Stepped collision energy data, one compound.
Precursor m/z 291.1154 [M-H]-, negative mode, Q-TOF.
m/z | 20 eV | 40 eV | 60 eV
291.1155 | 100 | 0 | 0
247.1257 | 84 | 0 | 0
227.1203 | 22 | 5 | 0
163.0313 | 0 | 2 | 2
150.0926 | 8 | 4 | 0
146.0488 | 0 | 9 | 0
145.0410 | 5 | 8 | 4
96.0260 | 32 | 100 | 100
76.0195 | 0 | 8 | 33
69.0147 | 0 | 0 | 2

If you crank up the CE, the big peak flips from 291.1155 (C15H16FN2O3-) to 96.0260 (C5H3FN-).
Q: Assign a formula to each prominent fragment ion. 247.1257 C14H16FN2O-, 96.0260 C5H3FN-, 76.0195 C5H2N-. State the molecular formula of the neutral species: C15H17FN2O3. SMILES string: C12CCCCC1CC(C(=O)O)N2C(=O)c1cncc(F)c1. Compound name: 1-(5-fluoropyridine-3-carbonyl)-octahydro-1H-indole-2-carboxylic acid.
